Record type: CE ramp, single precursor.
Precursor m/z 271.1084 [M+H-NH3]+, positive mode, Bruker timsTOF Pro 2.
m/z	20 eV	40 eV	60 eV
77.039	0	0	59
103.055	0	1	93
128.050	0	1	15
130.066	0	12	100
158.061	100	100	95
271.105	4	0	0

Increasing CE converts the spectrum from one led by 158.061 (C10H8NO+) to one led by 130.066 (C9H8N+).
fragments	158.061 C10H8NO+; 130.066 C9H8N+; 128.050 C9H6N+; 77.039 C6H5+
formula	C15H17N3O3
smiles	Cn1cc(C(=O)N2CCOCC2C(N)=O)c2ccccc21
name	4-(1-methyl-1H-indole-3-carbonyl)morpholine-3-carboxamide
